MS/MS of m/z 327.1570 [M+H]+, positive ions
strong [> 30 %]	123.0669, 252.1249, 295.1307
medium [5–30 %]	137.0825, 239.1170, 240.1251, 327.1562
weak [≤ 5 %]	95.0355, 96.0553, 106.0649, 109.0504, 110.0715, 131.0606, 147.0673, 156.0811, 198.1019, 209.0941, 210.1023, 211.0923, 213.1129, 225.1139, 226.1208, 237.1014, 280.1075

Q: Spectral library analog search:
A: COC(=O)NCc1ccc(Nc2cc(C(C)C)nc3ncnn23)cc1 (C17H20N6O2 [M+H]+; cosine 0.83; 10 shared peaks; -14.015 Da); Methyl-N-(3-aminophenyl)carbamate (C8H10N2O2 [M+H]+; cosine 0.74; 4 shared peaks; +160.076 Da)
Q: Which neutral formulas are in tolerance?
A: C18H21F3O2 (+1.1 ppm), C16H18N6O2 (+1.8 ppm), C15H31ClOS2 (-2.3 ppm), C14H23N4O3P (-3.2 ppm), C15H23ClN4O2 (-3.8 ppm); 47 CHNOPSFCl formulas within 10 ppm
Q: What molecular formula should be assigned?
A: C16H18N6O2
Q: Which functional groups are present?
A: methoxy, aniline nitrogen, carbamate, benzene ring, pyrimidine
Q: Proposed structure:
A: CCc1cc(Nc2ccc(CNC(=O)OC)cc2)n2ncnc2n1
Q: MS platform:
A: Bruker timsTOF Pro 2
Q: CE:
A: 40 eV
Q: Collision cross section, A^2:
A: 184.7
